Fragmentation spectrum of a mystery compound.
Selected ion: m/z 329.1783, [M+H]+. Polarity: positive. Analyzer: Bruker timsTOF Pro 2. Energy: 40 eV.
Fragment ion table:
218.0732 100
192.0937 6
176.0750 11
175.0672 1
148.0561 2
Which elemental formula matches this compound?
C18H21FN4O
Suggested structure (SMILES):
O=C(NCc1ccc(-n2ccnc2)c(F)c1)NC(C1CC1)C1CC1
So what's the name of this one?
3-(dicyclopropylmethyl)-1-{[3-fluoro-4-(1H-imidazol-1-yl)phenyl]methyl}urea
